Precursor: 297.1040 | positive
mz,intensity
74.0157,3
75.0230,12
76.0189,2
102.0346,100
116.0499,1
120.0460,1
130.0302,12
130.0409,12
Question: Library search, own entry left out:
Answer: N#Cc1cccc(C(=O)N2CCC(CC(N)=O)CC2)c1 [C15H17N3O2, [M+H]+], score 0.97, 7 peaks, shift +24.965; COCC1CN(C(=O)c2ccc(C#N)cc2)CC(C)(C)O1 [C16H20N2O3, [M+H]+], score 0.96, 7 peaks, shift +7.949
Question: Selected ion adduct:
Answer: [M+H]+
Question: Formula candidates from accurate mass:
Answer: C9H15ClF2N6O (+1.1 ppm), C14H14F2N2O3 (-1.8 ppm), C17H13FN2O2 (+2.1 ppm), C11H15F3N2O4 (-5.6 ppm); 40 CHNOPSFCl formulas within 10 ppm
Question: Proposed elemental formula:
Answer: C17H13FN2O2
Question: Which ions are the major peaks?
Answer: 130.0409 C9H6O+, 75.0230 C6H3+
Question: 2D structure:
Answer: CC1CN(C(=O)c2cccc(C#N)c2)c2ccc(F)cc2O1
Question: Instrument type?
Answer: Bruker timsTOF Pro 2
Question: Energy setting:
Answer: 60 eV
Question: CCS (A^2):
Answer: 168.2
